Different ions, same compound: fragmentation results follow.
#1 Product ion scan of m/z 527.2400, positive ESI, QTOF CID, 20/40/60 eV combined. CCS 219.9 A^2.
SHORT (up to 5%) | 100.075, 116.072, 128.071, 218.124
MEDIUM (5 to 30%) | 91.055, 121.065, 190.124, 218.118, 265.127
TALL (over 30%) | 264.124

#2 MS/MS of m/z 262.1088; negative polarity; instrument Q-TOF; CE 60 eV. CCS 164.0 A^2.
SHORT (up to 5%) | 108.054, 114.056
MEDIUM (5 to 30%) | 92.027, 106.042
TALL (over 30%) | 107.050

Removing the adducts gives 263.1164 from 527.2400 as [2M+H]+, 263.1161 from 262.1088 as [M-H]-.
Q: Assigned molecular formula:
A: C14H17NO4
Q: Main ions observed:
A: from the [2M+H]+ precursor, 264.124 C14H18NO4+, 218.118 C13H16NO2+, 190.124 C12H16NO+, 121.065 C8H9O+, 91.055 C7H7+
Q: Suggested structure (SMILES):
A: Cc1cccc(OCC(=O)N2CCCC2C(=O)O)c1
